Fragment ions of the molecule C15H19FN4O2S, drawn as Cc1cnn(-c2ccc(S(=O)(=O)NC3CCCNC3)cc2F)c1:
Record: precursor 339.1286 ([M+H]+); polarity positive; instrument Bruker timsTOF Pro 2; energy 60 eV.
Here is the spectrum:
**low** 82.065, 67.055, 108.025, 191.061, 135.037
**mid** 176.073, 175.067
**high** 84.081
CCS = 184.7
